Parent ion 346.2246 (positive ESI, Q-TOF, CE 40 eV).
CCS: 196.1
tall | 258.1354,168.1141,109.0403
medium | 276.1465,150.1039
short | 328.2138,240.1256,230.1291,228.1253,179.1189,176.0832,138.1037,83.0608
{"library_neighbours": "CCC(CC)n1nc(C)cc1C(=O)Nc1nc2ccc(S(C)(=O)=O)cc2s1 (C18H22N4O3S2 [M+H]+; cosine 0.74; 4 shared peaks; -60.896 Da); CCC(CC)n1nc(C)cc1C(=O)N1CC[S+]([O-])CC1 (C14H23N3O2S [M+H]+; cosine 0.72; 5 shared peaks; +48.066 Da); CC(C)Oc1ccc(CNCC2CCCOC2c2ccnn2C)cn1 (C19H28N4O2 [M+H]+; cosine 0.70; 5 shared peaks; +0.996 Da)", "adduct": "[M+H]+", "formula": "C18H27N5O2", "fragments": "276.1465 C13H18N5O2+, 258.1354 C13H16N5O+, 179.1189 C10H15N2O+, 168.1141 C8H14N3O+, 150.1039 C8H12N3+, 138.1037 C7H12N3+, 109.0403 C5H5N2O+, 83.0608 C4H7N2+", "groups": "amide, pyrazole", "smiles": "CCC(CC)n1nc(C)cc1C(=O)Nc1cc(C2CCOCC2)[nH]n1", "name": "3-methyl-N-[5-(oxan-4-yl)-1H-pyrazol-3-yl]-1-(pentan-3-yl)-1H-pyrazole-5-carboxamide"}
